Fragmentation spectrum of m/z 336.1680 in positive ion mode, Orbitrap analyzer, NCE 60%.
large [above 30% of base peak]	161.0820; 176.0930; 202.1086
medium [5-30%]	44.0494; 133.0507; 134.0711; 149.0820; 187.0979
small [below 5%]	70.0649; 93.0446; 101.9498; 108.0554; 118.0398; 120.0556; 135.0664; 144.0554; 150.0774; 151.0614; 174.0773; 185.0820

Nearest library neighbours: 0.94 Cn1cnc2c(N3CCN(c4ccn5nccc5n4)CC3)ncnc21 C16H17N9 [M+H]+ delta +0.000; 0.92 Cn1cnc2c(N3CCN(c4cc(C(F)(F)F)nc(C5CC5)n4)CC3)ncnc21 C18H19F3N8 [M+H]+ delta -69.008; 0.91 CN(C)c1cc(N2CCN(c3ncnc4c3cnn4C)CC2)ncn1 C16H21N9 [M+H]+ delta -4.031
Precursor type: [M+H]+
Formula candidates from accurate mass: C16H17N9 (+0.1 ppm), C8H18F5N9 (+0.6 ppm), C18H20F3N3 (-0.6 ppm); 14 CHNOPSFCl formulas within 5 ppm
Candidate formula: C16H17N9
Precursor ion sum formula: C16H18N9+
Annotate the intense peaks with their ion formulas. 202.1086 C10H12N5+, 187.0979 C10H11N4+, 176.0930 C8H10N5+, 161.0820 C8H9N4+, 149.0820 C7H9N4+, 135.0664 C6H7N4+, 133.0507 C6H5N4+, 44.0494 C2H6N+
Putative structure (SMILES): Cn1cnc2c(N3CCN(c4ncnc5cc[nH]c45)CC3)ncnc21
